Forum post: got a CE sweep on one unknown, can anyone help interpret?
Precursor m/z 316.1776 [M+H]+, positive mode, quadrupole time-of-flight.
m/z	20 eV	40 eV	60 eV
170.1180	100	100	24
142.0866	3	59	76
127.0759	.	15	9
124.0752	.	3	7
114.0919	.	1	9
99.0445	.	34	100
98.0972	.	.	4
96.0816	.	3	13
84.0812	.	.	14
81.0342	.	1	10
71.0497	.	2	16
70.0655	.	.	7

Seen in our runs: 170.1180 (C9H16NO2+) tops the low-energy scan, 99.0445 (C5H7O2+) tops the high-energy scan.
Give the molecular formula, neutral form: C16H21N5O2. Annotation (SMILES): CCOC(=O)C1CCCN(Cc2nnnn2-c2ccccc2)C1.
